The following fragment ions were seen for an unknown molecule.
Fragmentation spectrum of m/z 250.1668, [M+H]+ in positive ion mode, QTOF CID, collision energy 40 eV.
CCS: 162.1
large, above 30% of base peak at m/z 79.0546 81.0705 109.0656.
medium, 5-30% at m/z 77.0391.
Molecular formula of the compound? C12H19N5O
Output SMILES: n1n[nH]c(C(CCC)NC(=O)C2C3CCCC32)n1
